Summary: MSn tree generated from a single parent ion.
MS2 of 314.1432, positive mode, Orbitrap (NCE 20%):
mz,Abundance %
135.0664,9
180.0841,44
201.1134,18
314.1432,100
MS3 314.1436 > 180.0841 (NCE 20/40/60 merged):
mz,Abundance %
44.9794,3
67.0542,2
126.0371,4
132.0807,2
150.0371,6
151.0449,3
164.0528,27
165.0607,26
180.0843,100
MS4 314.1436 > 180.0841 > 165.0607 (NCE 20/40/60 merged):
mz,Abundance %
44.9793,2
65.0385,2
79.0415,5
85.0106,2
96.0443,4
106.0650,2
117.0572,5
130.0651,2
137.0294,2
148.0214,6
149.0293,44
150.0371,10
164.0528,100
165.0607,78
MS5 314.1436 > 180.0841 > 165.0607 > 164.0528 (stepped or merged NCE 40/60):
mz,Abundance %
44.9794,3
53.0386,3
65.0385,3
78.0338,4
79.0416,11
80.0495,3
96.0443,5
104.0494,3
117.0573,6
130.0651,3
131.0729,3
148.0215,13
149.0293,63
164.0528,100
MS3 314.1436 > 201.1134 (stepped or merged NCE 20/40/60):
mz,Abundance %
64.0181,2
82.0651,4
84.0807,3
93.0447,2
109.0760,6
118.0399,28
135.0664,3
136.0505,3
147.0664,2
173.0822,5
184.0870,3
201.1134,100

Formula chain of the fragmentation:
C16H20N5S+ -(C6H6N4)-> C10H14NS+ -(CH3)-> C9H11NS+ -(H)-> C9H10NS+
C16H20N5S+ -(C5H7NS)-> C11H13N4+
{"adduct": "[M+H]+", "formula": "C16H19N5S", "smiles": "CCc1csc(C2CCCN(c3ncnc4[nH]ccc34)C2)n1"}
